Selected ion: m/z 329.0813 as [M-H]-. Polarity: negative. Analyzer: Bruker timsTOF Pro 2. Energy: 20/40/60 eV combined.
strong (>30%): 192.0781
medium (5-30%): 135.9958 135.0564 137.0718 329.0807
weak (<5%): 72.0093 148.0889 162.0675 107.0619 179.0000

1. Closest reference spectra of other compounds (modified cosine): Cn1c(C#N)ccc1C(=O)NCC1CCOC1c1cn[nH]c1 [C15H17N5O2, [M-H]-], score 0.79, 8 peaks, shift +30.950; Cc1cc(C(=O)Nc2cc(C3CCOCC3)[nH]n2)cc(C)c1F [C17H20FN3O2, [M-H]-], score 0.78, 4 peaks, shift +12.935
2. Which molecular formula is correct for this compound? C16H15ClN4O2
3. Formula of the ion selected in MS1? C16H14ClN4O2-
4. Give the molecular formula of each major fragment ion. 192.0781 C9H10N3O2-, 137.0718 C7H9N2O-, 135.9958 C7H3ClN-, 135.0564 C7H7N2O-
5. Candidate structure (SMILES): N#Cc1ccc(Cl)c(C(=O)NCC2CCOC2c2cn[nH]c2)c1
6. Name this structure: 2-chloro-5-cyano-N-{[(2S,3R)-2-(1H-pyrazol-4-yl)oxolan-3-yl]methyl}benzamide
